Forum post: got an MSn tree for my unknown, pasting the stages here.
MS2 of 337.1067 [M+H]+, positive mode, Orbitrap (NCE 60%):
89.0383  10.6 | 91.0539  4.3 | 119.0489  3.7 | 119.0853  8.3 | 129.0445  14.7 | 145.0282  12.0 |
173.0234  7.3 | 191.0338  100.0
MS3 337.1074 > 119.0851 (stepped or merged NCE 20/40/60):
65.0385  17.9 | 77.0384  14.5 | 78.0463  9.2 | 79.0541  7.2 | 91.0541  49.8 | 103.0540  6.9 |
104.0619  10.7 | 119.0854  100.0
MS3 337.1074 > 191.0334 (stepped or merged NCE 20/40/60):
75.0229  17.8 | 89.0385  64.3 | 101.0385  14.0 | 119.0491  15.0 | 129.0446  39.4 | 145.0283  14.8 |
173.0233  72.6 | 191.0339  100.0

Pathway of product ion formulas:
C20H17O5+ -(C11H6O5)-> C9H11+
C20H17O5+ -(C10H10O)-> C10H7O4+
Q: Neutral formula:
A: C20H16O5
Q: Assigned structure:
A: Cc1ccc(C(=O)COC(=O)c2cc3ccccc3oc2=O)cc1C
Q: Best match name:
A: 2-(3,4-dimethylphenyl)-2-oxoethyl 2-oxo-2H-chromene-3-carboxylate
